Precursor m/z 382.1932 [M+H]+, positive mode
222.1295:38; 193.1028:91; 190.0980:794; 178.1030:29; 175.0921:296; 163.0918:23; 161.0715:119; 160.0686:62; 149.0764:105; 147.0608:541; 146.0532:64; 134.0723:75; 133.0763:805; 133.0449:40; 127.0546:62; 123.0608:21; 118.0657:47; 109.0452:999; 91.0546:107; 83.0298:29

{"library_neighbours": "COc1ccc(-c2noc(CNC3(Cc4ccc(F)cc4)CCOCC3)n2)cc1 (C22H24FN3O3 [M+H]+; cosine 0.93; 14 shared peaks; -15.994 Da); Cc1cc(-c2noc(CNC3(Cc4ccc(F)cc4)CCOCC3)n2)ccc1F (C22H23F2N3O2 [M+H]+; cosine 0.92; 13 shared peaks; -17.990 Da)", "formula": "C22H24FN3O2", "fragments": "190.0980 C10H12N3O+; 133.0763 C8H9N2+; 109.0452 C7H6F+", "diagnostic_ions": "109.0452 = fluorobenzyl, 91.0546 = benzyl/tropylium", "smiles": "Cc1ccc(-c2noc(CNC3(Cc4ccc(F)cc4)CCOCC3)n2)cc1", "instrument": "Bruker timsTOF Pro 2", "collision_energy": "20/40/60 eV combined", "ccs": "194.1"}
